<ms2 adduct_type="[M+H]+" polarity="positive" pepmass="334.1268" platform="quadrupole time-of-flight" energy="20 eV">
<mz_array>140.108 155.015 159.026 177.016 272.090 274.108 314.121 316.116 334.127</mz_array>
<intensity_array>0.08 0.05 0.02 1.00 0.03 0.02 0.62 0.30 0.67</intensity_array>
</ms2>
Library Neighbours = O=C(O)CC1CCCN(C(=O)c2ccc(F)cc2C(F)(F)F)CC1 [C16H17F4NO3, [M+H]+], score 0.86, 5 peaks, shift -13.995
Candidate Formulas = C15H18F3NO4 (+2.2 ppm), C13H23F4NS2 (-3.8 ppm), C11H25FNO5PS (+6.0 ppm), C10H25ClFN5S2 (-8.6 ppm); 62 CHNOPSFCl formulas within 10 ppm
Formula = C15H18F3NO4
Smiles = Cc1occ(C(F)(F)F)c1C(=O)N1CCCC(CC(=O)O)CC1
